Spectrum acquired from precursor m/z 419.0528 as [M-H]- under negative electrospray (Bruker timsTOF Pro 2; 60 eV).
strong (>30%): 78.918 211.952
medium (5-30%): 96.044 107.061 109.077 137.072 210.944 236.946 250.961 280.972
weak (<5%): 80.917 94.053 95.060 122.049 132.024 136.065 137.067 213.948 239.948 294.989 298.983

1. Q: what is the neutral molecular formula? C18H18BrFN4O2
2. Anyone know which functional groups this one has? amide, benzene ring, indole, morpholine, pyrazole, aryl fluoride, aryl bromide
3. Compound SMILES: c1(F)cc(Br)cc2[nH]c(C(=O)N3CCOCC3c3c(C)n[nH]c3C)cc12
4. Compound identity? 6-bromo-2-[3-(3,5-dimethyl-1H-pyrazol-4-yl)morpholine-4-carbonyl]-4-fluoro-1H-indole
